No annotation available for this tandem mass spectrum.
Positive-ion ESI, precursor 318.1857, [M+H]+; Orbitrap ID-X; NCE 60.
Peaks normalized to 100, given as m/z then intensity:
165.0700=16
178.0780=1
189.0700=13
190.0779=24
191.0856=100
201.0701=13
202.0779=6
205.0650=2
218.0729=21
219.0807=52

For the [M+H]+ case the neutral comes to 318.1857 - 1.0073 = 317.1784 Da.
5 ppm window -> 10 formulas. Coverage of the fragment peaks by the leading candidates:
C22H23NO +1.4 ppm, 100%
C14H24F5NO +1.9 ppm, 93%
C12H21F2N7O +2.7 ppm, 79%
Fragments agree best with C22H23NO, which has 12 rings plus double bonds and a +1.4 ppm error.
Given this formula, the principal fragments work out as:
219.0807 C16H11O+, loss of C6H13N
218.0729 C16H10O+, loss of C6H14N
202.0779 C16H10+, loss of C6H14NO
201.0701 C16H9+, loss of C6H15NO
191.0856 C15H11+, loss of C7H13NO
190.0779 C15H10+, loss of C7H14NO
189.0700 C15H9+, loss of C7H15NO
165.0700 C13H9+, loss of C9H15NO
Fragments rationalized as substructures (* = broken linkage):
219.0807 *C1C(=Cc2ccccc2)C(=O)c2ccccc21
218.0729 *C1C(=Cc2ccccc2)C(=O)c2ccccc21
So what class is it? Indanones
So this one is (E/Z)-BCI, C22H23NO, with SMILES O=C1C(=Cc2ccccc2)C(NC2CCCCC2)c2ccccc21.
